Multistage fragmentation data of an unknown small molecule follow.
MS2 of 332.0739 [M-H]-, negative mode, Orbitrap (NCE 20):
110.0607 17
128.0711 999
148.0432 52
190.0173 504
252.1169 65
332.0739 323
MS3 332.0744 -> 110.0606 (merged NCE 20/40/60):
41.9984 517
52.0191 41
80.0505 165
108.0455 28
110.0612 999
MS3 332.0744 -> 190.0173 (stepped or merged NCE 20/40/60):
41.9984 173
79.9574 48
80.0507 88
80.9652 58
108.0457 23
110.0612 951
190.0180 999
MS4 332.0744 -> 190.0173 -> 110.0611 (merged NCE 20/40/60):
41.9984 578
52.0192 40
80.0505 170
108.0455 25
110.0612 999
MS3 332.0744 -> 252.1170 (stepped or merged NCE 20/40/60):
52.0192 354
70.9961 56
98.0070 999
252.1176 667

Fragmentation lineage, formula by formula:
C12H18N3O4S2- -(C6H10N2O3S2)-> C6H8NO-
C12H18N3O4S2- -(C6H10N2S)-> C6H8NO4S- -(O3S)-> C6H8NO-
- From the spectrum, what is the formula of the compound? C12H19N3O4S2
- Give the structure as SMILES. Cc1csc(C(C)NS(=O)(=O)N2CCCC(C(=O)O)C2)n1
